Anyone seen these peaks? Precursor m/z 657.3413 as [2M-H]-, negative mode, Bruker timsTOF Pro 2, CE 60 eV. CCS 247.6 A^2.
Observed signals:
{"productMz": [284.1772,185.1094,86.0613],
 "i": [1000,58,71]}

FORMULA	C18H23N3O3
FRAGMENTS	284.1772 C17H22N3O-; 185.1094 C12H13N2-; 86.0613 C4H8NO-
SMILES	CC(C)c1nn(-c2ccccc2)cc1CNC(=O)C(C)(C)C(=O)O
